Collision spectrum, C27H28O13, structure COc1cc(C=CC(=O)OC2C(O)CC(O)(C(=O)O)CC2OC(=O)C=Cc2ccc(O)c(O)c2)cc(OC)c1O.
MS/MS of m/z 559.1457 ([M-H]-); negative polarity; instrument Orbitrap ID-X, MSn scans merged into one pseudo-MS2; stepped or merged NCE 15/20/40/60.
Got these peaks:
67.019,0.02
93.034,0.15
111.045,0.04
137.024,0.03
149.024,0.07
155.035,0.03
164.047,0.10
173.045,1.00
223.060,0.19
397.112,0.31
